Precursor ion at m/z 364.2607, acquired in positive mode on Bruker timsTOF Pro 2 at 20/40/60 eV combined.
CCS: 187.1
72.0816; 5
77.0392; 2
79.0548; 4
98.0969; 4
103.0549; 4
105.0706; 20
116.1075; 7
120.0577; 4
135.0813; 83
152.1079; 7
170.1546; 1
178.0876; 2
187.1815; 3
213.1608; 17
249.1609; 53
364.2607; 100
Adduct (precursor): [M+H]+
Candidate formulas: C20H33N3O3 (+3.4 ppm), C18H30FN7 (-3.4 ppm), C15H31F2N7O (-6.6 ppm); 16 CHNOPSFCl formulas within 10 ppm
Give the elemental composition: C20H33N3O3
MS2 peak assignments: 249.1609 C14H21N2O2+; 213.1608 C11H21N2O2+; 152.1079 C9H14NO+; 135.0813 C9H11O+; 116.1075 C6H14NO+; 105.0706 C8H9+; 103.0549 C8H7+; 72.0816 C4H10N+
Precursor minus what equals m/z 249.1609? C6H13NO
Write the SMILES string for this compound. COc1ccccc1CCNC(=O)NCC(C)(C)N1CC(C)OC(C)C1
